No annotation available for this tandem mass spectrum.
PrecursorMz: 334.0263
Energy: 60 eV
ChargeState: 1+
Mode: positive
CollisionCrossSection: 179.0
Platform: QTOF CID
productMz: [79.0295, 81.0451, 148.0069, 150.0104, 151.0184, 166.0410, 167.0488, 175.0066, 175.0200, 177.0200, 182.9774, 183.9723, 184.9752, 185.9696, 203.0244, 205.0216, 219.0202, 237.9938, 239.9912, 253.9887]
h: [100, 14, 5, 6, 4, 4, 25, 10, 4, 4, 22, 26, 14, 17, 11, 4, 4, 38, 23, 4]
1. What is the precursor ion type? [M+H]+
2. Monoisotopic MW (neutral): 333.0184
3. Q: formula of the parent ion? C14H10Cl2N5O+
4. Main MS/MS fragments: 253.9887 C10H6Cl2N3O+; 237.9938 C10H6Cl2N3+; 175.0066 C9H4ClN2+; 81.0451 C4H5N2+; 79.0295 C4H3N2+
5. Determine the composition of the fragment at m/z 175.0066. C9H4ClN2+
6. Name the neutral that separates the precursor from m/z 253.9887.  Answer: C4H4N2
7. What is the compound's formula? C14H9Cl2N5O
8. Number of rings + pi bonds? 12
9. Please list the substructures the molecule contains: amide; benzene ring; pyrazole; pyrimidine; aryl chloride
10. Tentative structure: O=C(Nc1cc(-c2cc(Cl)cc(Cl)c2)[nH]n1)c1ccncn1
